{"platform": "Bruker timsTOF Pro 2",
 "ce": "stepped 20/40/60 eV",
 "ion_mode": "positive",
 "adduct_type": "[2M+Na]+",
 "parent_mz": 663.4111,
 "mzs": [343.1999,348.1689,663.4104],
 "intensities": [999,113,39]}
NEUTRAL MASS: 320.2100
FORMULA: C18H28N2O3
PRECURSOR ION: C36H56N4NaO6+
FRAGMENTS: 343.1999 C18H28N2NaO3+
RDBE: 6
